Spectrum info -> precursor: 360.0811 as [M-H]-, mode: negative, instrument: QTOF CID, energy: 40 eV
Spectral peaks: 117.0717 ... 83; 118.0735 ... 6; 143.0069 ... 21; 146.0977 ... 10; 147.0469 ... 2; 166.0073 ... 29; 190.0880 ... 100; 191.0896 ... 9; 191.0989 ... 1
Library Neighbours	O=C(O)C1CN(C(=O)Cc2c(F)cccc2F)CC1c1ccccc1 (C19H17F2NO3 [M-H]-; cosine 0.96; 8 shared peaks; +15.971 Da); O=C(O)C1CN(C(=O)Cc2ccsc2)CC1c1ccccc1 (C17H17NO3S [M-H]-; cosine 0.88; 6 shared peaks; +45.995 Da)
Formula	C19H17ClFNO3
Groups	carboxylic acid; amide; benzene ring; pyrrolidine; aryl fluoride; aryl chloride
Smiles	C1C(C(=O)O)C(c2ccccc2)CN1C(=O)Cc1c(F)cccc1Cl
Name	rac-(3R,4R)-1-[2-(2-chloro-6-fluorophenyl)acetyl]-4-phenylpyrrolidine-3-carboxylic acid
